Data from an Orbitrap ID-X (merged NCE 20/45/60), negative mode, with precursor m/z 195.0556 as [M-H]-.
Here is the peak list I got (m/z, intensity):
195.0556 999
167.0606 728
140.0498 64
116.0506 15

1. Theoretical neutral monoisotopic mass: 196.0637
2. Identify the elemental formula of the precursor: C12H7N2O-
3. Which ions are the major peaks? 167.0606 C11H7N2-
4. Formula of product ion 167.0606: C11H7N2-
5. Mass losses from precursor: CO (carbon monoxide) to 167.0606
6. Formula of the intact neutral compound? C12H8N2O
7. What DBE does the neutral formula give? 10
8. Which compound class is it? Alkaloids and derivatives / Harmala alkaloids
9. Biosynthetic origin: Alkaloids; Tryptophan alkaloids
10. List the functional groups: aldehyde; benzene ring; pyridine; indole
11. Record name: 9H-pyrido[3,4-b]indole-1-carbaldehyde
12. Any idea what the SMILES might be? O=Cc1nccc2c1[nH]c1ccccc12
